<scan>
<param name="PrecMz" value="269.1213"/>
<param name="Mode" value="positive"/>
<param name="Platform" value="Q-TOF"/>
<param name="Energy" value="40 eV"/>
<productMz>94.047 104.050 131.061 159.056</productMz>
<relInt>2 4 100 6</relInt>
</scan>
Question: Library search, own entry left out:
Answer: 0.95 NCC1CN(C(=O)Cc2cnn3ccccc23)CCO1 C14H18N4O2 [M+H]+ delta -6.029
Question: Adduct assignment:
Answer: [M+H]+
Question: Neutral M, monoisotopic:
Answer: 268.1136
Question: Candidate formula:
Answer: C12H14F2N4O
Question: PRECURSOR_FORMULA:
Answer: C12H15F2N4O+
Question: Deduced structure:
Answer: NCC(F)(F)CNC(=O)Cc1c[nH]c2ncccc12
